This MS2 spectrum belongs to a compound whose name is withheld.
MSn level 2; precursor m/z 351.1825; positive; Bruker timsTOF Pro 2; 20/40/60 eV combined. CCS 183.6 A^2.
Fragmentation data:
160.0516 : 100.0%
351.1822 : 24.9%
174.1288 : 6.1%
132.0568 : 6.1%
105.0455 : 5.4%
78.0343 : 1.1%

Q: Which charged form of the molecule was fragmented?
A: [M+H]+
Q: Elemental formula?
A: C20H22N4O2
Q: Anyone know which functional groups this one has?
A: amide, alcohol, benzene ring, piperidine, pyrazole, pyrimidine
Q: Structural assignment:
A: Cc1ccn2ncc(C(=O)N3CCC(c4ccccc4)C(CO)C3)c2n1
